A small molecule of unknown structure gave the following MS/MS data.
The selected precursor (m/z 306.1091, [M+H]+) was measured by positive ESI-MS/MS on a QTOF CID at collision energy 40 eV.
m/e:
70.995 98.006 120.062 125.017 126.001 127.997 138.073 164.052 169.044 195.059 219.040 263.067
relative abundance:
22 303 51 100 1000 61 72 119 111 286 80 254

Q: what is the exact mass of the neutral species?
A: 305.1010
Q: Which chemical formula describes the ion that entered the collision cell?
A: C12H18F2N3O2S+
Q: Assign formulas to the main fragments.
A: 263.067 C10H13F2N2O2S+, 195.059 C9H11N2OS+, 164.052 C6H8F2NO2+, 138.073 C5H10F2NO+, 126.001 C5H4NOS+, 125.017 C5H5N2S+, 120.062 C5H8F2N+, 98.006 C4H4NS+
Q: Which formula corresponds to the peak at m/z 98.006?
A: C4H4NS+
Q: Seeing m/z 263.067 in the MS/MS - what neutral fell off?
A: C2H5N
Q: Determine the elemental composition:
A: C12H17F2N3O2S
Q: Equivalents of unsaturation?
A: 5
Q: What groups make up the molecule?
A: amide, alcohol, tertiary amine, piperazine
Q: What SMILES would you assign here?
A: Cc1cc(C(=O)N2CCN(CC(F)(F)CO)CC2)ns1
